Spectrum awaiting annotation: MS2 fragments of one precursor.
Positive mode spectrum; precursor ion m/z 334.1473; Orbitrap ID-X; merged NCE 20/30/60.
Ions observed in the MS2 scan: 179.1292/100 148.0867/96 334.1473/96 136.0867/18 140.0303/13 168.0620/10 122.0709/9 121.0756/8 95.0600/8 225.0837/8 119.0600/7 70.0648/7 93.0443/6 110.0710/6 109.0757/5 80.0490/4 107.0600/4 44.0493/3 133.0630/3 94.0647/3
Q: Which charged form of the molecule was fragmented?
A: [M+H]+
Q: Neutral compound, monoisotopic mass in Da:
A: 333.1401
Q: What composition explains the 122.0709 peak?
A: C6H8N3+
Q: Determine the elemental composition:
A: C16H17F2N5O
Q: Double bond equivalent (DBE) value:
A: 10
Q: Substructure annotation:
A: aniline nitrogen, urea, benzene ring, aryl fluoride
Q: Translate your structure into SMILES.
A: Cc1ccc(N2CC(N(C)C(=O)Nc3c(F)cccc3F)C2)nn1
